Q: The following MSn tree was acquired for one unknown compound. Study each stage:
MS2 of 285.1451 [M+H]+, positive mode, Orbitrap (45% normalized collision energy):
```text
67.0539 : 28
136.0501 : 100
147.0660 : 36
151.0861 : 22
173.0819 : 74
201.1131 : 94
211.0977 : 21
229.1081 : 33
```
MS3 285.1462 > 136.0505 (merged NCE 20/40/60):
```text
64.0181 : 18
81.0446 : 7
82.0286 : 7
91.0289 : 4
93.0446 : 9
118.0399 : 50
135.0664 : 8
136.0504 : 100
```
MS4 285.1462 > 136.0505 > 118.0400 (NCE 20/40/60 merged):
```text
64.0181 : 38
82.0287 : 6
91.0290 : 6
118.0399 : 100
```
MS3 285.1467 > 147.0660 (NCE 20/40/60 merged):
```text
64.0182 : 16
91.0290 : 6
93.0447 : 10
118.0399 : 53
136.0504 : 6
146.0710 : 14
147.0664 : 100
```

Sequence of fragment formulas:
C14H17N6O+ -(C8H11N3)-> C6H6N3O+ -(H2O)-> C6H4N3+
C14H17N6O+ -(C7H10N2O)-> C7H7N4+
Best-fit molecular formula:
C14H16N6O
Best-matching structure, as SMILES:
Cc1noc(C2CCCN(c3ncnc4[nH]ccc34)C2)n1
